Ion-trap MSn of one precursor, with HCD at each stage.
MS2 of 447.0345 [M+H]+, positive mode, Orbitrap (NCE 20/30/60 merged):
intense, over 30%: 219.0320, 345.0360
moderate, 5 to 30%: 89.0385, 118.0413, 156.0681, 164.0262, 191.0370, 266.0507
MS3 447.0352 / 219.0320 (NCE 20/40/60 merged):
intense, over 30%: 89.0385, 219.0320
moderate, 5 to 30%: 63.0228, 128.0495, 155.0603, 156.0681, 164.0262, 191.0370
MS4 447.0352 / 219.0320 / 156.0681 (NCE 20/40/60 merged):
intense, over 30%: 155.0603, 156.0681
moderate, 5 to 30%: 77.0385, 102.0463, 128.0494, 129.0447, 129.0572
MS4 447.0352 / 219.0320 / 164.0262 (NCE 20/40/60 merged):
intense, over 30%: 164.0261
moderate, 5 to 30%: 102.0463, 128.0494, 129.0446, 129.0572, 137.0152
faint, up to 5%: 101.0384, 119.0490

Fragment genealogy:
C19H16ClN4O3S2+, minus C8H8N2O2S2 gives C11H8ClN2O+, minus CClO gives C10H8N2+
C19H16ClN4O3S2+, minus C8H8N2O2S2 gives C11H8ClN2O+, minus C2HNO gives C9H7ClN+
{"formula": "C19H15ClN4O3S2", "smiles": "CS(=O)(=O)c1ccc2nc(NC(=O)c3cccc(Cn4cc(Cl)cn4)c3)sc2c1"}
